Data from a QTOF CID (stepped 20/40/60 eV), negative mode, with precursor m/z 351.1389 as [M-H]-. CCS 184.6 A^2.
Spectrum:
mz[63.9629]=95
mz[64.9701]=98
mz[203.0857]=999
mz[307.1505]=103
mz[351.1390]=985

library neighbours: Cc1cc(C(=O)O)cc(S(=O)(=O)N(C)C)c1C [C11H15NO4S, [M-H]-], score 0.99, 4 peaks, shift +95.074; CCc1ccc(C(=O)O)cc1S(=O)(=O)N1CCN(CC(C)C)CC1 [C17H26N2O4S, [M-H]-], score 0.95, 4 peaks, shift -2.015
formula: C17H24N2O4S
fragments: 307.1505 C16H23N2O2S-, 203.0857 C8H15N2O2S-, 64.9701 HO2S-
smiles: Cc1cc(C(=O)O)cc(S(=O)(=O)N2CCC(N3CCCC3)C2)c1C
